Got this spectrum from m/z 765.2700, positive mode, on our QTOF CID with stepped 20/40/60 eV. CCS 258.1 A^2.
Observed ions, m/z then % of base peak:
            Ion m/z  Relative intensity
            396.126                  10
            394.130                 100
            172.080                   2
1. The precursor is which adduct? [2M+Na]+
2. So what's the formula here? C20H22ClN3O2
